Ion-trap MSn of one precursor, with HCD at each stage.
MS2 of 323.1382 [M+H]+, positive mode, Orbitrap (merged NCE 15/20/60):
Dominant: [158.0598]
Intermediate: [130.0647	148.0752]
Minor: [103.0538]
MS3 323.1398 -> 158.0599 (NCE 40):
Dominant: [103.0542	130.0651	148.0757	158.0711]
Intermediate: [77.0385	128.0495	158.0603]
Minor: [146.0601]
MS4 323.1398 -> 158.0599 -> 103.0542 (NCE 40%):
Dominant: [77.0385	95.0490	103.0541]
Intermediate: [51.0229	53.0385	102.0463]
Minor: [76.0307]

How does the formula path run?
C19H19N2O3+ -(C9H11NO2)-> C10H8NO+ -(C2HNO)-> C8H7+
Question: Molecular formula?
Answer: C19H18N2O3
Question: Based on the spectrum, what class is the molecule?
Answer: Organic acids and derivatives > Carboxylic acids and derivatives
Question: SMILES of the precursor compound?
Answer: Cn1ccc2cc(C(=O)NC(Cc3ccccc3)C(=O)O)ccc21
Question: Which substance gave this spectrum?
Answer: EiM08-36796
